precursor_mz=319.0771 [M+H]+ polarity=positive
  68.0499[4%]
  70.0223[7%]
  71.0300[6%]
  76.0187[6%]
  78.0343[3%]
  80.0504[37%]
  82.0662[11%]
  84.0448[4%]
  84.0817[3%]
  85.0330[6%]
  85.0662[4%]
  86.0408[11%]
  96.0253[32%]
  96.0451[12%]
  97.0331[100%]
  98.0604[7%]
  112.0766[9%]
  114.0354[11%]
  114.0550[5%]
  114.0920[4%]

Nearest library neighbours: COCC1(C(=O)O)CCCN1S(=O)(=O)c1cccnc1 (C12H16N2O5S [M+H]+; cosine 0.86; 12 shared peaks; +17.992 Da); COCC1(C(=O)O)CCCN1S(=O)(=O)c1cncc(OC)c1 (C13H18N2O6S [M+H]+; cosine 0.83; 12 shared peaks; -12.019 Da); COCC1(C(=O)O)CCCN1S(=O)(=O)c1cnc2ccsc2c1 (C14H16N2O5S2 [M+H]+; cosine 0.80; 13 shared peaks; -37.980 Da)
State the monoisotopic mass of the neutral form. 318.0686
Which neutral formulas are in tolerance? C12H15FN2O5S (+3.9 ppm), C15H11F5O2 (+6.0 ppm), C10H19ClO9 (-6.1 ppm), C13H14N6S2 (-7.3 ppm); 82 CHNOPSFCl formulas within 10 ppm
Formula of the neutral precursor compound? C12H15FN2O5S
MS2 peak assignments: 114.0920 C6H12NO+; 114.0550 C5H8NO2+; 112.0766 C6H10NO+; 98.0604 C5H8NO+; 96.0253 C5H3FN+; 82.0662 C5H8N+; 76.0187 C5H2N+; 68.0499 C4H6N+
Any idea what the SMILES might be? C1CCC(COC)(C(=O)O)N1S(=O)(=O)c1cncc(F)c1
Instrument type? Bruker timsTOF Pro 2
Energy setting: 60 eV
